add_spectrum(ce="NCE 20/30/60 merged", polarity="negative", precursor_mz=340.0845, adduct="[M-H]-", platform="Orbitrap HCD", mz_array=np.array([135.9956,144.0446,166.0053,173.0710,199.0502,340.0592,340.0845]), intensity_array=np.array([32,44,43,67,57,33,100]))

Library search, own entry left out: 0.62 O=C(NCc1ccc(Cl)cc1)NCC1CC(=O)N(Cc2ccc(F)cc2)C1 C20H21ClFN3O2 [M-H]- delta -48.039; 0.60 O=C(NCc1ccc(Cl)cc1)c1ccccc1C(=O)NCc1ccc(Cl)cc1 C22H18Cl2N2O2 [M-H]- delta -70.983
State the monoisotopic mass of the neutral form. 341.0931
Neutral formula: C18H16ClN3O2
What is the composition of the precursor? C18H15ClN3O2-
How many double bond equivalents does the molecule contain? 12
Top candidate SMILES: O=C(NCc1ccc(Cl)cc1)NCc1ccc(-c2ccoc2)nc1
